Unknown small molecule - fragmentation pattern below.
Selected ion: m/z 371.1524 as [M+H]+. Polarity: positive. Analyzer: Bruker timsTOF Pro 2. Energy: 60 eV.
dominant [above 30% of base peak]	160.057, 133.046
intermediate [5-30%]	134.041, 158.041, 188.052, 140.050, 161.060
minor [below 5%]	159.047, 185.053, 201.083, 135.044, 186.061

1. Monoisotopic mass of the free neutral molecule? 370.1441
2. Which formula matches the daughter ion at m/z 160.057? C10H7FN+
3. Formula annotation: C19H19FN4O3
4. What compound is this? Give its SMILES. c1(F)ccc2cc(C(=O)N3CC(OC)CC3c3nnc(C)o3)c(C)nc2c1
5. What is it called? 7-fluoro-3-[(2R,4R)-4-methoxy-2-(5-methyl-1,3,4-oxadiazol-2-yl)pyrrolidine-1-carbonyl]-2-methylquinoline
